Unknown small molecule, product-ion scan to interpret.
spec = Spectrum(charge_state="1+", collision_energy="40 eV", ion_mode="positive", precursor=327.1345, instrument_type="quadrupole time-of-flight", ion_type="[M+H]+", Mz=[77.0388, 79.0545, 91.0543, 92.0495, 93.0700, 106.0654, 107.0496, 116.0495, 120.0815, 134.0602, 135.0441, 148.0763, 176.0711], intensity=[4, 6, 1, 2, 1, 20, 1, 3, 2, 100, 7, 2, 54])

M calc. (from [M+H]+): 327.1345 - 1.0073 = 326.1272 Da
Filtering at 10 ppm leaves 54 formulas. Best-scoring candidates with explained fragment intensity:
C11H18N8O2S -0.4 ppm, 100%
C18H18N2O4 +1.7 ppm, 100%
C15H19FN2O5 -1.8 ppm, 100%
C13H19ClN6O2 +4.4 ppm, 100%
C12H19N6O3P +4.9 ppm, 100%
Tied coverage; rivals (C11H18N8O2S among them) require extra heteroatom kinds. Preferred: C18H18N2O4, +1.7 ppm, RDBE 11.
Fragment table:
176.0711 C10H10NO2+, loss of C8H9NO2
135.0441 C8H7O2+, loss of C10H12N2O2
134.0602 C8H8NO+, loss of C10H11NO3
106.0654 C7H8N+, loss of C11H11NO4
79.0545 C6H7+, loss of C12H12N2O4
77.0388 C6H5+, loss of C12H14N2O4; phenyl
Substructure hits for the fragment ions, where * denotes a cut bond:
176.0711 *C(=O)c1cc2c([nH]c1=O)CCCC2
134.0602 *Cc1cccc(C(N)=O)c1
79.0545 *c1cccc(*)c1
77.0388 *c1cccc(*)c1
Final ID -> NC(=O)c1cccc(COC(=O)c2cc3c([nH]c2=O)CCCC3)c1 | C18H18N2O4
